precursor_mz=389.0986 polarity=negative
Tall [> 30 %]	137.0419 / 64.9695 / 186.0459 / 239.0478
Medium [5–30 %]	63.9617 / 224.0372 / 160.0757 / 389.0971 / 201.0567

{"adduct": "[M-H]-", "formula": "C19H22N2O3S2", "fragments": "186.0459 C7H10N2O2S-; 137.0419 C8H9S-; 64.9695 HO2S-", "rdbe": "10", "smiles": "O=C1CCCN1c1ccc(S(=O)(=O)NCc2csc3c2CCCC3)cc1", "instrument": "Orbitrap ID-X", "collision_energy": "NCE 45%"}
